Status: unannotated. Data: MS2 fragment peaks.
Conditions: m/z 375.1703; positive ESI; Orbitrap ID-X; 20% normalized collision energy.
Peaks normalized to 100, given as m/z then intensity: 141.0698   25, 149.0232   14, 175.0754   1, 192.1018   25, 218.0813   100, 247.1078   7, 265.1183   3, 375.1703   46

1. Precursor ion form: [M+H]+
2. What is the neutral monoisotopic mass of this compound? 374.1630
3. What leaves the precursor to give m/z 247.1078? C10H8
4. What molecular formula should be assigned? C23H22N2O3
5. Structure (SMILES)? O=C(NCc1cccc2ccccc12)N1CCC(c2ccc3c(c2)OCO3)C1
